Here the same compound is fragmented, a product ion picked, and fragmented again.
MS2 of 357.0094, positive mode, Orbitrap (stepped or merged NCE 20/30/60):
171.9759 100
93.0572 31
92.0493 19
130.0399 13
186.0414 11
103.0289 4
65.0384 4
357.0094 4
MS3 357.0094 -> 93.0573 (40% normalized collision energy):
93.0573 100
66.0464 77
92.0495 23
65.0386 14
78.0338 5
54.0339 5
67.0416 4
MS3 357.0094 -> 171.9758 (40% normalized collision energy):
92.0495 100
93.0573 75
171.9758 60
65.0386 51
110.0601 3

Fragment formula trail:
C14H10BrN6O+ -(C8H3BrN5O)-> C6H7N+
C14H10BrN6O+ -(C8H3N5O)-> C6H7BrN+
{"adduct": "[M+H]+", "formula": "C14H9BrN6O", "smiles": "N#Cc1ccc(NC(=O)Nc2ccccc2Br)c2n[nH]nc12"}
